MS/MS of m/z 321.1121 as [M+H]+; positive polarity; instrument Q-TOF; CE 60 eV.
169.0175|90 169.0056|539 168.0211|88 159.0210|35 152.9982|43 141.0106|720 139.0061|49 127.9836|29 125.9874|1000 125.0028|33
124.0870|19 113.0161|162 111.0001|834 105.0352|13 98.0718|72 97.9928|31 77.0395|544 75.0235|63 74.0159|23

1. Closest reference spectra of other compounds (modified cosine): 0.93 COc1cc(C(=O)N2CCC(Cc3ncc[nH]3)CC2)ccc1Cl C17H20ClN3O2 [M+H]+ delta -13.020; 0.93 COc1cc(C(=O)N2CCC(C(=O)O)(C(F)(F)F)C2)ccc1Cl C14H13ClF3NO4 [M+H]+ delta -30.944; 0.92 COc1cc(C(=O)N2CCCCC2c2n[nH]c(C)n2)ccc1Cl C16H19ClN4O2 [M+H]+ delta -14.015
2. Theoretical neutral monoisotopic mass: 320.1040
3. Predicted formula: C15H17ClN4O2
4. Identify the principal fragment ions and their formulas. 169.0056 C8H6ClO2+, 168.0211 C8H7ClNO+, 141.0106 C7H6ClO+, 113.0161 C6H6Cl+, 111.0001 C6H4Cl+, 98.0718 C4H8N3+, 77.0395 C6H5+, 75.0235 C6H3+
5. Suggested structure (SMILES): c1(OC)cc(C(=O)N2CC(n3nc(C)nc3C)C2)ccc1Cl
